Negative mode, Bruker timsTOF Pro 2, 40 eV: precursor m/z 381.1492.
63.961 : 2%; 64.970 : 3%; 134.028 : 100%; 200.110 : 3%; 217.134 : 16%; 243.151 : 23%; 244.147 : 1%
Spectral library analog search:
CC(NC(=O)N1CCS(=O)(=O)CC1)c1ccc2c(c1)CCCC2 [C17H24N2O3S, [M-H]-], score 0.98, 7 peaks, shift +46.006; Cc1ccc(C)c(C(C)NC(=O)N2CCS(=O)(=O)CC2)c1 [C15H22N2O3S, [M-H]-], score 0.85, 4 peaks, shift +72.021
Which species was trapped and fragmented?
[M+HCOO]-
What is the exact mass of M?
336.1508
Which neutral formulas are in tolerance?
C15H18F2N6O (-0.1 ppm), C17H24N2O3S (+0.7 ppm), C13H20N8OS (+8.7 ppm); 50 CHNOPSFCl formulas within 10 ppm
Assigned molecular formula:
C17H24N2O3S
Q: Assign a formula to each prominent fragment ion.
243.151 C15H19N2O-; 217.134 C13H17N2O-; 134.028 C4H8NO2S-
The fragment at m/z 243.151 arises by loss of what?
C3H6O4S
How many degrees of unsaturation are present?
7
Connectivity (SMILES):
CC1(CNC(=O)N2CCS(=O)(=O)CC2)CCCc2ccccc21
